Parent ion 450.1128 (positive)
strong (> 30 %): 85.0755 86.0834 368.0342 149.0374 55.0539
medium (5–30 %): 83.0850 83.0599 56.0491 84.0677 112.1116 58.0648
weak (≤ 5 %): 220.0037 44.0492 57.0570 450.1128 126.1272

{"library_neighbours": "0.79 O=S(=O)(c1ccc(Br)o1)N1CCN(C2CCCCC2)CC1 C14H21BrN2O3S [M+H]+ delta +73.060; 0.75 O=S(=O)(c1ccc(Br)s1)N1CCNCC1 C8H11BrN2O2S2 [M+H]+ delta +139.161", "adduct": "[M+H]+", "formula": "C18H22F3N3O3S2", "fragments": "368.0342 C12H13F3N3O3S2+; 149.0374 C4H9N2O2S+; 86.0834 C4H10N2+; 85.0755 C4H9N2+; 55.0539 C4H7+", "smiles": "O=S(=O)(c1cc(-c2cc(C(F)(F)F)on2)cs1)N1CCN(C2CCCCC2)CC1", "name": "1-CYCLOHEXYL-4-({4-[5-(TRIFLUOROMETHYL)-1,2-OXAZOL-3-YL]THIOPHEN-2-YL}SULFONYL)PIPERAZINE", "instrument": "Orbitrap ID-X", "collision_energy": "45% (normalized)"}
